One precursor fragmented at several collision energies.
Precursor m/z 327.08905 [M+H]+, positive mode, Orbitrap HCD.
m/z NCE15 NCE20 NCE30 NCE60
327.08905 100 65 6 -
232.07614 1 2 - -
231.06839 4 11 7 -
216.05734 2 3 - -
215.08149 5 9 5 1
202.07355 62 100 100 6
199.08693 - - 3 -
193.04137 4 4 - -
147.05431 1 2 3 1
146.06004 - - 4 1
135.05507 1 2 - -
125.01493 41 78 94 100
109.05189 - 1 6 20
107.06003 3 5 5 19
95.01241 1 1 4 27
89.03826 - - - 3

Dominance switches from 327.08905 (C18H16ClN2O2+) to 125.01493 (C7H6Cl+) across the collision energy range.
1. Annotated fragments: 231.06839 C13H12ClN2+, 202.07355 C11H10N2O2+, 125.01493 C7H6Cl+, 107.06003 C6H7N2+, 95.01241 C5H3O2+
2. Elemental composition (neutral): C18H15ClN2O2
3. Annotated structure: C(=O)(Nc1ccc(NCc2ccc(Cl)cc2)cc1)c1ccco1
